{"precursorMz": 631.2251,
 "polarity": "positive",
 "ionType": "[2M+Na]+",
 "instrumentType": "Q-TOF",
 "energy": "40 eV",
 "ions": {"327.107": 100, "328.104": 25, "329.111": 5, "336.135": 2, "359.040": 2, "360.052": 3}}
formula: C14H16N4O4
fragments: 327.107 C14H16N4NaO4+
